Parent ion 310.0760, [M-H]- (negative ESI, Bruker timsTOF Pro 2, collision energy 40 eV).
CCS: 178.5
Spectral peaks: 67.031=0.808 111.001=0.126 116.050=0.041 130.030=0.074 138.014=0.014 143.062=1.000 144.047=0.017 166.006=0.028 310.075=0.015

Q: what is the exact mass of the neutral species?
311.0825
Write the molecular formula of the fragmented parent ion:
C17H13ClN3O-
For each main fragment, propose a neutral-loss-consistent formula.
143.062 C9H7N2-, 130.030 C8H4NO-, 116.050 C8H6N-, 111.001 C6H4Cl-, 67.031 C3H3N2-
Give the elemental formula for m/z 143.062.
C9H7N2-
Which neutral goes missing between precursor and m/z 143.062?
C8H6ClNO
Which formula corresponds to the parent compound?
C17H14ClN3O
Unsaturation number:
12
Which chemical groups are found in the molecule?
amide, benzene ring, pyrazole, aryl chloride
Compound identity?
N-[(4-chlorophenyl)methyl]-3-(1H-pyrazol-1-yl)benzamide
Suggested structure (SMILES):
O=C(NCc1ccc(Cl)cc1)c1cccc(-n2cccn2)c1
